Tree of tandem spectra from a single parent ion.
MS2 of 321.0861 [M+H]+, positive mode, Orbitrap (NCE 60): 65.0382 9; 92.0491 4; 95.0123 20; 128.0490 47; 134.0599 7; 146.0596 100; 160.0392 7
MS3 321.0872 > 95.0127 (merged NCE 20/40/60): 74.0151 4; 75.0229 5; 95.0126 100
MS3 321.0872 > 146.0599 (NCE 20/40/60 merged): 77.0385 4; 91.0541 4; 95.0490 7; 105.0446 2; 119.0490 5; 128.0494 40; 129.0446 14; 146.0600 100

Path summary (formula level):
C18H13N2O4+ -(C9H5NO3)-> C9H8NO+
formula	C18H12N2O4
smiles	O=C(OCc1cc(-c2ccco2)on1)c1ccc2ccccc2n1
